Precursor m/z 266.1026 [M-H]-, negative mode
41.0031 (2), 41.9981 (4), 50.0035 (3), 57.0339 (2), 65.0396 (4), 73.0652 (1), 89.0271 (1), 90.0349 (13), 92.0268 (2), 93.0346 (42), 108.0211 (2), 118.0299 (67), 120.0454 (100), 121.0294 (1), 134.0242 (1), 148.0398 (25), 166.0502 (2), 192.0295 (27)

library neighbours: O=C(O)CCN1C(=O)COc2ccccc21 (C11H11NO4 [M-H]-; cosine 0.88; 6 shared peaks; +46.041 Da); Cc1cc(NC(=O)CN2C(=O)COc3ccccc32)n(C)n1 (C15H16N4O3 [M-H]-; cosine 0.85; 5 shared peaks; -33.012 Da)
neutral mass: 267.1107
formula: C13H17NO5
diagnostic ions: 41.9981 = cyanate
groups: carboxylic acid, phenol, carbamate, benzene ring
smiles: CC(C)(C)OC(=O)NC(C(=O)O)c1ccc(O)cc1
instrument: Orbitrap ID-X, MSn scans merged into one pseudo-MS2
collision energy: merged NCE 15/20/40/60
